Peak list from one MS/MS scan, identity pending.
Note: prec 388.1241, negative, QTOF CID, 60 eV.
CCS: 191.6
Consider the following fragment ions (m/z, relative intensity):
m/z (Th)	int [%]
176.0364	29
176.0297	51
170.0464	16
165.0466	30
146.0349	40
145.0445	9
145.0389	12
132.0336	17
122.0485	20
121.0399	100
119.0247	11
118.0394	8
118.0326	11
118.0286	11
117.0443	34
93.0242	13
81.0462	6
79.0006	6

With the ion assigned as [M+HCOO]-, the free molecule has mass 388.1241 - 44.9982 = 343.1259.
Accurate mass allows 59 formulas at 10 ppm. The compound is C14H16F3N5O2 (+0.8 ppm, 8 rings plus double bonds).
My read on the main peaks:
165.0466 C8H6FN2O-, loss of C7H11F2N3O3
146.0349 C7H4N3O-, loss of C8H13F3N2O3
121.0399 C6H5N2O-, loss of C9H12F3N3O3
119.0247 C6H3N2O-, loss of C9H14F3N3O3
118.0394 C6H4N3-, loss of C9H13F3N2O4
118.0286 C7H4NO-, loss of C8H13F3N4O3
117.0443 C7H5N2-, loss of C8H12F3N3O4
81.0462 C4H5N2-, loss of C11H12F3N3O4
79.0006 C2HF2O-, loss of C13H16FN5O3
Substructure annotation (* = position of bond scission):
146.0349 *NC(=O)NCc1ccnc(*)c1
121.0399 *NCc1ccnc(O*)c1
119.0247 *NCc1ccnc(O*)c1
118.0286 *COc1cc(C*)ccn1
Structure: Cn1cc(CNC(=O)NCc2ccnc(OCC(F)(F)F)c2)cn1 (C14H16F3N5O2).
